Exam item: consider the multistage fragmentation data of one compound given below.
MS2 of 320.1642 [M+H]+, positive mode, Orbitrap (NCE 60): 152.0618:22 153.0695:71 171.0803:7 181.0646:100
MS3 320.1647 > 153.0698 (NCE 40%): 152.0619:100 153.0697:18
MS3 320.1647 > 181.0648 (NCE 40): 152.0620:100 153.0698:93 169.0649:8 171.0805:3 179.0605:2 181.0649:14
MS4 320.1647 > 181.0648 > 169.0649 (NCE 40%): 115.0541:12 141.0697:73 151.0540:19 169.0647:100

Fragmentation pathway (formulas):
C21H22NO2+ -(C9H13NO2)-> C12H9+
C21H22NO2+ -(C8H13NO)-> C13H9O+ -(C)-> C12H9O+
- State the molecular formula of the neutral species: C21H21NO2
- Any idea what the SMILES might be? O=C(c1ccc(-c2ccccc2)cc1)N1CC2CC3CC2C1C3O
